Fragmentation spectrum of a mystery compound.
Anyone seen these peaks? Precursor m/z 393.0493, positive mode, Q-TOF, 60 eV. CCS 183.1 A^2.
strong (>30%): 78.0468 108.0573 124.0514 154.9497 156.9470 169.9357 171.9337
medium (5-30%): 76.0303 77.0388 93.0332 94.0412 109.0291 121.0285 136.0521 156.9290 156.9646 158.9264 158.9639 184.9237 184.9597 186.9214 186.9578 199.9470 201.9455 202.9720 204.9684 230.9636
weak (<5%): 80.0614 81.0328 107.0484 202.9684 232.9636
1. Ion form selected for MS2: [M+H]+
2. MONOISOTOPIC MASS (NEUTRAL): 392.0405
3. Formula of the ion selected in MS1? C14H22BrN2O4S+
4. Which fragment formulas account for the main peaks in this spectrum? 199.9470 C7H5BrO2+, 184.9597 C7H6BrO+, 169.9357 C6H3BrO+, 156.9646 C6H6Br+, 154.9497 C6H4Br+, 136.0521 C8H8O2+, 108.0573 C7H8O+, 77.0388 C6H5+
5. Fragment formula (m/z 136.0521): C8H8O2+
6. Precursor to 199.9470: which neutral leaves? C7H17N2O2S
7. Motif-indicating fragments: 77.0388 = phenyl
8. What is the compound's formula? C14H21BrN2O4S
9. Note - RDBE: 5
10. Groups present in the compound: methoxy; secondary amine; sulfonamide; benzene ring; piperidine; aryl bromide
11. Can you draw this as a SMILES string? C1CN(S(=O)(=O)c2cc(Br)c(OC)cc2OC)CCC1NC
